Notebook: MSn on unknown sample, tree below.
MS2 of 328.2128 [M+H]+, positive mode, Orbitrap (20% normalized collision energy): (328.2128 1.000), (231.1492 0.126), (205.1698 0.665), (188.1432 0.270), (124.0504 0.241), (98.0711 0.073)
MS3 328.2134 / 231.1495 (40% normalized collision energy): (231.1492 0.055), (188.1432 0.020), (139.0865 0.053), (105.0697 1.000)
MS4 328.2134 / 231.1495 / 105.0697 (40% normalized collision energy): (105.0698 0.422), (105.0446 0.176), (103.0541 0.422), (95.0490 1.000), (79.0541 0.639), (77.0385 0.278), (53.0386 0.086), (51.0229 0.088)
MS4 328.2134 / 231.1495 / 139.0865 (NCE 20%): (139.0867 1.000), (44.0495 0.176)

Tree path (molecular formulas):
C18H26N5O+, minus C4H7N3 gives C14H19N2O+, minus C6H10N2O gives C8H9+
C18H26N5O+, minus C4H7N3 gives C14H19N2O+, minus C7H8 gives C7H11N2O+
Formula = C18H25N5O
Smiles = Cn1ccc(NC(=O)NC2CCN(CCc3ccccc3)CC2)n1
